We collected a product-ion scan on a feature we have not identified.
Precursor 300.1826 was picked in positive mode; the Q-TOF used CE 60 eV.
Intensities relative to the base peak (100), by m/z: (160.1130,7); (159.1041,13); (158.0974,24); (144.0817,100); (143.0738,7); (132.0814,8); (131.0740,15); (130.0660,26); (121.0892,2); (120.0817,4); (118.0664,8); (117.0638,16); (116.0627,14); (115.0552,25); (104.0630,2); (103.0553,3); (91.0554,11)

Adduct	[M+H]+
Formula	C16H21N5O
Smiles	c1nc(C(C)NC(=O)C2(c3ccc(N(C)C)cc3)CC2)n[nH]1
